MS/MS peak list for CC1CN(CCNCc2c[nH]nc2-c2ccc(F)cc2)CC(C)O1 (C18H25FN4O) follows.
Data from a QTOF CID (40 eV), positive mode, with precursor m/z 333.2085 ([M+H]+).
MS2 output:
m/z: 84.080; Int: 6 C5H10N+ / m/z: 116.107; Int: 4 C6H14NO+ / m/z: 121.045; Int: 4 / m/z: 142.123; Int: 93 C8H16NO+ / m/z: 148.056; Int: 28 / m/z: 158.041; Int: 11 C10H5FN+ / m/z: 159.150; Int: 14 C8H19N2O+ / m/z: 175.067; Int: 100 C10H8FN2+
Ion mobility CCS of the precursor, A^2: 170.9
